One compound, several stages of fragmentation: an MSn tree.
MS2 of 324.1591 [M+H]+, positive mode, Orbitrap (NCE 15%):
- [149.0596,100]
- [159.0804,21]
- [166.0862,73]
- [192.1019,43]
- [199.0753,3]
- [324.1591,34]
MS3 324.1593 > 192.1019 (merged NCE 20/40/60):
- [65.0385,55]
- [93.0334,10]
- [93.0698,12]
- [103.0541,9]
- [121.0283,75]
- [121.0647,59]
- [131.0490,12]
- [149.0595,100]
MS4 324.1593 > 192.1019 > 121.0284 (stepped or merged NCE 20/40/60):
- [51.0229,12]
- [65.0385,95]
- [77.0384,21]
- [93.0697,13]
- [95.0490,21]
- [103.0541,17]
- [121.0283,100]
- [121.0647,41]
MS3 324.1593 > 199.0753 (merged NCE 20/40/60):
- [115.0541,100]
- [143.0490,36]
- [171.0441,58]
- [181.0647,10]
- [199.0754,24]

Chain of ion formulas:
C20H22NO3+ -(C9H8O)-> C11H14NO2+ -(C4H9N)-> C7H5O2+
Suggest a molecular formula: C20H21NO3
Annotated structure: CCOc1ccccc1C(=O)NC(C)Cc1cc2ccccc2o1
